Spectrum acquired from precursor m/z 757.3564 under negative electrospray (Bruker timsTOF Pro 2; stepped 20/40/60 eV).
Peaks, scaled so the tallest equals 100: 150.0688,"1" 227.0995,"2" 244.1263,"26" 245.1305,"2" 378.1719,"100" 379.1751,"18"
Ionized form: [2M-H]-. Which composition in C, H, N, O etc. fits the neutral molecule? C21H22FN5O. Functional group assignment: amide, benzene ring, piperidine, imidazole, pyrimidine, aryl fluoride. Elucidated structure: O=C(CCc1cncnc1)N1CCCCC1c1ncc(-c2cccc(F)c2)[nH]1.
